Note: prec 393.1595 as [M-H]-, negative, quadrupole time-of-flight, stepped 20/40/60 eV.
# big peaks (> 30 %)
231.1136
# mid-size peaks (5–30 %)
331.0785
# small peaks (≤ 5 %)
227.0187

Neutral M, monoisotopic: 394.1675. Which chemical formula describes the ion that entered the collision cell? C18H25N4O4S-. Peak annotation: 331.0785 C16H15N2O4S-; 231.1136 C13H15N2O2-. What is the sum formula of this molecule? C18H26N4O4S. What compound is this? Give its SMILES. NC(=O)c1cccc(NC(=O)N2CCCC(S(=O)(=O)NC3CCCC3)C2)c1.
